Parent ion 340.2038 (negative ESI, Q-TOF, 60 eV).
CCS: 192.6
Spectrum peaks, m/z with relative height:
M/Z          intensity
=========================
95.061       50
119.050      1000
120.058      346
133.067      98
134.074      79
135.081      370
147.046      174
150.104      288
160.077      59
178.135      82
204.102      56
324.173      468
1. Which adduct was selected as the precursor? [M-H]-
2. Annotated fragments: 324.173 C19H22N3O2-; 150.104 C8H12N3-; 147.046 C9H7O2-; 135.081 C9H11O-; 119.050 C8H7O-
3. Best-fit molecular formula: C20H27N3O2
4. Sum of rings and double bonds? 9
5. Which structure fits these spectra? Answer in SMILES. CCn1cc(C2CCN(C(=O)c3ccc(C(C)C)cc3O)CC2)cn1
6. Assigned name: 2-[4-(1-ethyl-1H-pyrazol-4-yl)piperidine-1-carbonyl]-5-(propan-2-yl)phenol
